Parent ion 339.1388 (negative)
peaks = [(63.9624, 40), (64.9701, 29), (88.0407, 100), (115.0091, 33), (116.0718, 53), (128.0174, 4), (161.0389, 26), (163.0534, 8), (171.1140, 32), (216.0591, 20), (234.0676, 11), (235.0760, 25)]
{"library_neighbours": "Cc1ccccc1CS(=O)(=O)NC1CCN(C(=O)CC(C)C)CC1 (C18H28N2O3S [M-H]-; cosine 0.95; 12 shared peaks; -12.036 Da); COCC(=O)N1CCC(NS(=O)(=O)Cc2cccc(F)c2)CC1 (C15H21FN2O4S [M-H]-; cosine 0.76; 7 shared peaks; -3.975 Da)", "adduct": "[M-H]-", "candidate_formulas": "C24H20O2 (-0.7 ppm), C15H22FN4O2P (-1.1 ppm), C16H24N2O4S (+1.2 ppm), C16H22ClFN4O (-1.6 ppm), C11H19F3N6O3 (-2.9 ppm); 57 CHNOPSFCl formulas within 10 ppm", "formula": "C16H24N2O4S", "groups": "amide; methoxy; sulfonamide; benzene ring; piperidine", "smiles": "COCC(=O)N1CCC(NS(=O)(=O)Cc2ccccc2C)CC1", "instrument": "Bruker timsTOF Pro 2", "collision_energy": "40 eV", "ccs": "182.4"}
